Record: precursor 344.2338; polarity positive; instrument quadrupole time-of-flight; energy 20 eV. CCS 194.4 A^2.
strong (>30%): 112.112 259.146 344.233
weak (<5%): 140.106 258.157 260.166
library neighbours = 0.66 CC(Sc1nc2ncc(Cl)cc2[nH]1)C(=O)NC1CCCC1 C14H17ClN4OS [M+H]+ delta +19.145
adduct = [M+H]+
neutral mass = 343.2260
candidate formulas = C13H29N9S (-0.4 ppm), C11H31FN7O2P (+1.3 ppm), C20H29N3O2 (+1.6 ppm), C15H30ClN7 (+4.1 ppm), C14H31F2N3O4 (-5.1 ppm); 21 CHNOPSFCl formulas within 10 ppm
formula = C20H29N3O2
rdbe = 8
smiles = CC(C)N1CCCC(C(=O)N2CCC(C(N)=O)(c3ccccc3)C2)C1
